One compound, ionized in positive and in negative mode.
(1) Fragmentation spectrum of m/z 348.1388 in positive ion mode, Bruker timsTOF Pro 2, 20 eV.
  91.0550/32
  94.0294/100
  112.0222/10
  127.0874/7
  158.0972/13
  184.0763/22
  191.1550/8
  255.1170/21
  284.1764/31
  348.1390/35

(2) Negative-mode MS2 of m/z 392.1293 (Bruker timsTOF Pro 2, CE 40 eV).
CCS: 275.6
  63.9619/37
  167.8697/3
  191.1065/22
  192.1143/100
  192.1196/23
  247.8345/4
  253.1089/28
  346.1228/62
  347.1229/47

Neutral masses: 347.1315 from 348.1388 as [M+H]+, 347.1311 from 392.1293 as [M+HCOO]-.
FORMULA: C17H21N3O3S
FRAGMENTS: from the [M+H]+ precursor, 255.1170 C12H19N2O2S+; 127.0874 C6H11N2O+; 112.0222 C5H6NS+; 94.0294 C5H4NO+; 91.0550 C7H7+
SMILES: O=C(NC1CCN(S(=O)(=O)Cc2ccccc2)CC1)c1cc[nH]c1
